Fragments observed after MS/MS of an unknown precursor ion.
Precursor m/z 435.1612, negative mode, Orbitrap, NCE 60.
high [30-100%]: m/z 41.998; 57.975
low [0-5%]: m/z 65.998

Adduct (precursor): [M-H]-. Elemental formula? C22H24N6O2S. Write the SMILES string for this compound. CC1CCCN(c2nn3c(C(=O)NCCc4c[nH]c5ccccc45)cc(=O)nc3s2)C1.
